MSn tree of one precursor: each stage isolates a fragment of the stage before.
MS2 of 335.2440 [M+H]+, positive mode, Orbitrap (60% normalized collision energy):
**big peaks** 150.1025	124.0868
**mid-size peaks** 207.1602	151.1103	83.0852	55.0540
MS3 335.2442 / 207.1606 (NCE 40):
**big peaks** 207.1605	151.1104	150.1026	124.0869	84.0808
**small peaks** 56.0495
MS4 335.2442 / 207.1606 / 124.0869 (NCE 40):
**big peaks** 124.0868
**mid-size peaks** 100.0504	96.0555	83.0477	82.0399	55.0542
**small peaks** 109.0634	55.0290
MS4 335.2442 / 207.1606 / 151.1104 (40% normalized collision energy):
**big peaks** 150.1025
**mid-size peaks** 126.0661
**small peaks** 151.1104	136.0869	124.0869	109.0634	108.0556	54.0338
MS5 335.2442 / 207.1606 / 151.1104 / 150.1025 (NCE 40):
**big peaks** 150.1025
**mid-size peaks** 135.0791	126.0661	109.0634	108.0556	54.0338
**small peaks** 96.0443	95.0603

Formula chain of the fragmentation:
C18H31N4O2+, minus C7H12O2 gives C11H19N4+, minus C5H9N gives C6H10N3+
C18H31N4O2+, minus C7H12O2 gives C11H19N4+, minus C3H6N gives C8H13N3+, minus H gives C8H12N3+
FORMULA	C18H30N4O2
SMILES	CCC(OC1CCCCC1)C(=O)NC(C)c1nnc2n1CCCC2
